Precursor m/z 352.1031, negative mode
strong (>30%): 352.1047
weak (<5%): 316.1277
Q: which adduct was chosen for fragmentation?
[M-H]-
Possible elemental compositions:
C10H20N5O7P (+1.0 ppm), C15H14F3N5O2 (+1.2 ppm), C13H25ClN3O2PS (+2.9 ppm), C18H13F2N5O (+4.4 ppm); 38 CHNOPSFCl formulas within 5 ppm
Neutral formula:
C15H14F3N5O2
Instrument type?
Orbitrap ID-X
CE:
NCE 15%
